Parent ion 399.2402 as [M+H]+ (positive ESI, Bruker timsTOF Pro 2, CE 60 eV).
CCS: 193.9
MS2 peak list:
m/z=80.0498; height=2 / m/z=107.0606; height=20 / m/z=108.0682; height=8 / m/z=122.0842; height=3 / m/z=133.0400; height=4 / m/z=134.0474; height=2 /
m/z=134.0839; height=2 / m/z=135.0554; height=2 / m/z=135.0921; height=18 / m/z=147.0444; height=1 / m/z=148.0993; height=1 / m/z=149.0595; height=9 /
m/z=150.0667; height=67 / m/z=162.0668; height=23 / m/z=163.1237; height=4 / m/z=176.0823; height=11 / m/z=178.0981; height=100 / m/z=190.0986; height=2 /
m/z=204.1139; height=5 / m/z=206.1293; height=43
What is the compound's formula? C22H30N4O3
Propose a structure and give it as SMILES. CCN(CC1COc2ccccc2O1)C(=O)NCc1ccc(N(CC)CC)nc1
